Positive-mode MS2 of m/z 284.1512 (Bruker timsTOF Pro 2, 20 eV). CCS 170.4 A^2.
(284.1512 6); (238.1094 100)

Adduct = [M+H]+
Candidate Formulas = C15H17N5O (+2.2 ppm), C14H22ClN3O (-4.3 ppm), C11H25NO5S (-5.0 ppm), C10H23FN3O3P (-7.7 ppm), C11H23ClFN3O2 (-8.3 ppm); 17 CHNOPSFCl formulas within 10 ppm
Formula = C15H17N5O
Precursor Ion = C15H18N5O+
Neutral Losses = C2H6O (ethanol) to 238.1094
Groups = aniline nitrogen, benzene ring, imidazole, pyrimidine
Smiles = CCOCc1cccc(Nc2ncnc3c2ncn3C)c1
Name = N-[3-(ethoxymethyl)phenyl]-9-methyl-9H-purin-6-amine
